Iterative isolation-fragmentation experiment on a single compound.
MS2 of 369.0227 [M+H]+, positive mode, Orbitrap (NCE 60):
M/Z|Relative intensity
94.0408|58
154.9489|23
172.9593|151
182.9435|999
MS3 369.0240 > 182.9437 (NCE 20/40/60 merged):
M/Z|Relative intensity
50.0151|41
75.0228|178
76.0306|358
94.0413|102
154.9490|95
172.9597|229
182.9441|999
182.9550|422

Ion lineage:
C18H14BrN2O2+ -(C11H10N2O)-> C7H4BrO+
{"formula": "C18H13BrN2O2", "smiles": "O=C(c1ccc(Br)cc1)N1CCc2cc(-c3ccno3)ccc21", "name": "1-(4-BROMOBENZOYL)-5-(1,2-OXAZOL-5-YL)-2,3-DIHYDRO-1H-INDOLE"}
